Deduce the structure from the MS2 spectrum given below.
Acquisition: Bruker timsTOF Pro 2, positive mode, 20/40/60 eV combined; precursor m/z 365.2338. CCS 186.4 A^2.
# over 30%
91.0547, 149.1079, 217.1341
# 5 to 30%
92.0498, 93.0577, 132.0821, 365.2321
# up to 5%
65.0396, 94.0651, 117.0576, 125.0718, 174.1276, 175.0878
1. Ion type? [M+H]+
2. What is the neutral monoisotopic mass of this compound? 364.2263
3. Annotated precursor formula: C22H29N4O+
4. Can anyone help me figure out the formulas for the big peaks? 217.1341 C13H17N2O+; 149.1079 C9H13N2+; 93.0577 C6H7N+; 92.0498 C6H6N+; 91.0547 C7H7+
5. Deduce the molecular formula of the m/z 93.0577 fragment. C6H7N+
6. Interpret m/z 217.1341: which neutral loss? C9H12N2
7. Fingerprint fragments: 91.0547 = benzyl/tropylium
8. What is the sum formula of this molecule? C22H28N4O
9. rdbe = 11
10. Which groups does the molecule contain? tertiary amine, urea, benzene ring, pyridine, piperidine
11. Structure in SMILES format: O=C(NC1CCN(Cc2ccccc2)CC1)N(Cc1ccccn1)C1CC1
